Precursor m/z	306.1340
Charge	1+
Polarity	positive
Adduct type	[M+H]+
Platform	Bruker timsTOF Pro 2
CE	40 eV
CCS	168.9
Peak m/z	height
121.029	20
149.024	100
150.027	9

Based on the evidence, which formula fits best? C16H19NO5. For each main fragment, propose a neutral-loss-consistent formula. 149.024 C8H5O3+, 121.029 C7H5O2+. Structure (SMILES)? CCOC(=O)C1(NC(=O)c2ccc3c(c2)OCO3)CCCC1.
